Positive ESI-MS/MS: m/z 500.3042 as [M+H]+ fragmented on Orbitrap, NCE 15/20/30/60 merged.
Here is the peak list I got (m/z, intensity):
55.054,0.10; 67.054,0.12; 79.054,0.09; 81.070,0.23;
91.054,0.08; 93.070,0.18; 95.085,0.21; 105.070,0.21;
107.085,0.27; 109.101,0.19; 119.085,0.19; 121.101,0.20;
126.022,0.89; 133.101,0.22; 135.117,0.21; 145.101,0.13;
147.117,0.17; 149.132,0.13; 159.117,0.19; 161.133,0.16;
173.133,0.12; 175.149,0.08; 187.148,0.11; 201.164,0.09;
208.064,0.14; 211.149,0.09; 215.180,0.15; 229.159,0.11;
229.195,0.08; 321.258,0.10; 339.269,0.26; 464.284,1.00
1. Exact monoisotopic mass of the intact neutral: 499.2968
2. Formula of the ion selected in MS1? C26H46NO6S+
3. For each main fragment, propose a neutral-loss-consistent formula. 464.284 C26H42NO4S+, 339.269 C24H35O+, 126.022 C2H8NO3S+, 107.085 C8H11+, 81.070 C6H9+
4. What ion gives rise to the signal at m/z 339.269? C24H35O+
5. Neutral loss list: H4O2 (two waters) to 464.284
6. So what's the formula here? C26H45NO6S
7. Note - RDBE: 5
8. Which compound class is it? Lipids and lipid-like molecules > Steroids and steroid derivatives > Bile acids, alcohols and derivatives
9. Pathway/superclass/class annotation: Terpenoids; Steroids; Cholane steroids
10. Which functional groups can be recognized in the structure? amide; alcohol; sulfonic acid; steroid-type tetracycle
11. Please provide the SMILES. CC(CCC(=O)NCCS(=O)(=O)O)C1CCC2C3CCC4CC(O)CCC4(C)C3CC(O)C12C
12. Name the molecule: Taurodeoxycholic acid
13. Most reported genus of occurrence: Homo
